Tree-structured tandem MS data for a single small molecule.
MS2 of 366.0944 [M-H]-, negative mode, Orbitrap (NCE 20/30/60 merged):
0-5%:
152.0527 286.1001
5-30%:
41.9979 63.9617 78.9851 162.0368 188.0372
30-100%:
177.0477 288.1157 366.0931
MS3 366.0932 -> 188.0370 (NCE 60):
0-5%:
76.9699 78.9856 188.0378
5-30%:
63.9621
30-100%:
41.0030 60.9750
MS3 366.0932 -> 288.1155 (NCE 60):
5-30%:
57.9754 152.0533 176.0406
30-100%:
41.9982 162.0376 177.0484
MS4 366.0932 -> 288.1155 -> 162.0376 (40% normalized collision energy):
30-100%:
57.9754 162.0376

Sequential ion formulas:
C16H20N3O3S2- -(CH2O2S)-> C15H18N3OS- -(C6H10N2O)-> C9H8NS-
{"formula": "C16H21N3O3S2", "smiles": "Cc1cc(C)c2sc(NC(=O)C3CCCCN3S(C)(=O)=O)nc2c1"}
